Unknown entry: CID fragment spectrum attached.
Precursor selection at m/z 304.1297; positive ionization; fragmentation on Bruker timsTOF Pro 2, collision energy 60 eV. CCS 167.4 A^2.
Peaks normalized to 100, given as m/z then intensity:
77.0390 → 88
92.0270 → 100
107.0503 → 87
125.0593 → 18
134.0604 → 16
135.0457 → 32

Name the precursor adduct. [M+H]+. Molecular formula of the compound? C15H17N3O4. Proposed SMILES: COc1cccc(C(=O)NC2COCC2Oc2cn[nH]c2)c1. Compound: 3-methoxy-N-[(3S,4S)-4-(1H-pyrazol-4-yloxy)oxolan-3-yl]benzamide.
